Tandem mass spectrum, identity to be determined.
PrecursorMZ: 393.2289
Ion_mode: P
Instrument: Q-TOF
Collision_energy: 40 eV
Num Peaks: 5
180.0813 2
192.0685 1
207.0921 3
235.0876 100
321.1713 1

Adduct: [M+H]+
Formula: C23H28N4O2
Groups: amide; alcohol; tertiary amine; benzene ring; piperazine; imidazole
Smiles: Cc1cccc(-n2cnc3cc(C(=O)N4CCN(C(C)(C)CO)CC4)ccc32)c1
